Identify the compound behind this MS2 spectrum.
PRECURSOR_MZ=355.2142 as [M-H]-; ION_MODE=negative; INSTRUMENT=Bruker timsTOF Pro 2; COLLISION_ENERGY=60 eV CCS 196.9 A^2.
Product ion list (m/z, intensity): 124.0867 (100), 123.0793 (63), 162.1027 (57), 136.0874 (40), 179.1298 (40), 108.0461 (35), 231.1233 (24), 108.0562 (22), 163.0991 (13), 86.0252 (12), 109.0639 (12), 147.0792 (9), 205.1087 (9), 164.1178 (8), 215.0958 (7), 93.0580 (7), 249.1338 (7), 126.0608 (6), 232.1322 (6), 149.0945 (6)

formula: C20H28N4O2
groups: amide, alcohol, benzene ring
smiles: CC(C)c1nc2n(n1)CC(NC(=O)C(C)(O)C(C)c1ccccc1)CC2
